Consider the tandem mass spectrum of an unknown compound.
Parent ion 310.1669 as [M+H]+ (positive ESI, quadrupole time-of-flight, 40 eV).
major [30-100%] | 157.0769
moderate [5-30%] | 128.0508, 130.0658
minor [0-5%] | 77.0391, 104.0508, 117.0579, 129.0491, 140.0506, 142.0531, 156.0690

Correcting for [M+H]+, the parent compound comes out at 310.1669 - 1.0073 = 309.1596 Da.
Accurate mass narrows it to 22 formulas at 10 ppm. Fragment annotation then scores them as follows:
C14H20FN5O2 -1.6 ppm, 97%
C17H19N5O +2.1 ppm, 97%
C15H24N3O2P -3.2 ppm, 97%
C9H23N7O3S +4.3 ppm, 76%
C14H23N5OS -8.8 ppm, 97%
Coverage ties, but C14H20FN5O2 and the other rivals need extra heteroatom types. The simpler C17H19N5O is right (+2.1 ppm; RDBE 11).
Top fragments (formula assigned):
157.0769 C10H9N2+, loss of C7H11N3O
156.0690 C10H8N2+, loss of C7H12N3O
142.0531 C9H6N2+, loss of C8H14N3O
128.0508 C9H6N+, loss of C8H14N4O
Fragmentation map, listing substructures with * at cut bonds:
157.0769 *Cc1cnn(-c2ccccc2)c1
156.0690 *Cc1cnn(-c2ccccc2)c1
142.0531 *c1cnn(-c2ccccc2)c1
Spectrum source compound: OC1CC(NCc2cnn(-c3ccccc3)c2)C1n1cccn1, C17H19N5O.
